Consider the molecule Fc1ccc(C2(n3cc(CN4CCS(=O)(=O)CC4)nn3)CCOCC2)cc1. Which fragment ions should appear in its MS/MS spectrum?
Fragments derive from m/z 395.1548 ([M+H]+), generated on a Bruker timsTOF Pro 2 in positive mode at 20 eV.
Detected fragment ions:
>30%: 179.087 [C11H12FO+] / 217.076 | 5-30%: 109.046 [C7H6F+] / 124.064 / 149.077 [C10H10F+] | <5%: 161.078 [C11H10F+] / 218.074
CCS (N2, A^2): 195.6
